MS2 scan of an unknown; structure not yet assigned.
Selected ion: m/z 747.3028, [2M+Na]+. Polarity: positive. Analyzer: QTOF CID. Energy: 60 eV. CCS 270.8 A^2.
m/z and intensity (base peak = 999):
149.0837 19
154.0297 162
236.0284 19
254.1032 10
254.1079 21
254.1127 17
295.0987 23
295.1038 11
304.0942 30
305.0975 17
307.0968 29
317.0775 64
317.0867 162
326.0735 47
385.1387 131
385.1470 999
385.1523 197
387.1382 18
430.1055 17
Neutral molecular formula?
C18H23FN4OS
What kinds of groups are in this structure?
amide; thioether; benzene ring; aryl fluoride
Compound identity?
2-{[4-cyclopentyl-5-(2-fluorophenyl)-4H-1,2,4-triazol-3-yl]sulfanyl}-N-(propan-2-yl)acetamide
Structure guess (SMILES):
CC(C)NC(=O)CSc1nnc(-c2ccccc2F)n1C1CCCC1
